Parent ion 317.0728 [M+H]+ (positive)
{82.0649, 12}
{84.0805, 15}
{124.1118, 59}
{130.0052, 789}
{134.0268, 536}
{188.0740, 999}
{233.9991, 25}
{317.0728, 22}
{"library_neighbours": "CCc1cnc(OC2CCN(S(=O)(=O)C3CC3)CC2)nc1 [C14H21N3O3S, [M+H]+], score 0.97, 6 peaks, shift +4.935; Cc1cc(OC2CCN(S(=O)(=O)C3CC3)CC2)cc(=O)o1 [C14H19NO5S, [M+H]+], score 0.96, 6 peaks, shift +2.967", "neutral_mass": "316.0648", "candidate_formulas": "C13H17ClN2O3S (+2.2 ppm), C16H13ClF4 (+4.2 ppm), C9H16O12 (+4.3 ppm), C19H12N2OS (-4.8 ppm); 44 CHNOPSFCl formulas within 5 ppm", "formula": "C13H17ClN2O3S", "fragments": "188.0740 C8H14NO2S+; 134.0268 C4H8NO2S+; 130.0052 C5H5ClNO+", "smiles": "O=S(=O)(C1CC1)N1CCC(Oc2ccncc2Cl)CC1", "instrument": "Orbitrap ID-X", "collision_energy": "NCE 20%"}
